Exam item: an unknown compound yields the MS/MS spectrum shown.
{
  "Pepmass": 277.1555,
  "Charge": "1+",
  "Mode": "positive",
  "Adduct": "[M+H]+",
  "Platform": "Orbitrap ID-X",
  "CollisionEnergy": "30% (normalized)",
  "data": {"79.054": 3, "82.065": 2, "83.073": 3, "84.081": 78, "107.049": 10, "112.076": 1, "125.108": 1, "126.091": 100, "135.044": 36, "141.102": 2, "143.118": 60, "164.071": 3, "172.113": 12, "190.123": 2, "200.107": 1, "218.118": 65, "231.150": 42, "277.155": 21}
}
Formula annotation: C15H20N2O3
What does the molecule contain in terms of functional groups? carboxylic acid; amide; tertiary amine; benzene ring; piperidine
Proposed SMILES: CC(=O)NC1CCCN(C(C(=O)O)c2ccccc2)C1
